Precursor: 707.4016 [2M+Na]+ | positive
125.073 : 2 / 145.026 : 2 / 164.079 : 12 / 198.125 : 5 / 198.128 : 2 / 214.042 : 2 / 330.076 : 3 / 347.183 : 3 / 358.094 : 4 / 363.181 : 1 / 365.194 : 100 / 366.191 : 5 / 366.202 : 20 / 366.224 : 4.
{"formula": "C19H26N4O2", "name": "1-(4,4-dimethyl-1,2,3,4-tetrahydronaphthalen-1-yl)-3-[2-hydroxy-1-(1-methyl-1H-pyrazol-4-yl)ethyl]urea", "smiles": "c1ccc2c(c1)C(C)(C)CCC2NC(=O)NC(CO)c1cnn(C)c1", "instrument": "Bruker timsTOF Pro 2", "collision_energy": "60 eV", "ccs": "271.9"}
